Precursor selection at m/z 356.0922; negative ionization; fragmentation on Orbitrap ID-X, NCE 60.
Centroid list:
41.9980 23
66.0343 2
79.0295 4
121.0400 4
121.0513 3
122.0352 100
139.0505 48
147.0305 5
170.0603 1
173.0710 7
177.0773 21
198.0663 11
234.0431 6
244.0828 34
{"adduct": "[M-H]-", "neutral_mass": "357.0993", "precursor_ion": "C17H15ClN5O2-", "fragments": "244.0828 C11H10N5O2-, 234.0431 C11H9ClN3O-, 198.0663 C11H8N3O-, 41.9980 CNO-", "diagnostic_ions": "41.9980 = cyanate", "formula": "C17H16ClN5O2", "rdbe": "12", "groups": "amide, benzene ring, pyrazole, pyrimidine, aryl chloride", "smiles": "Cc1cc(NC(=O)c2ccccc2Cl)n(-c2nc(=O)c(C)c(C)[nH]2)n1"}
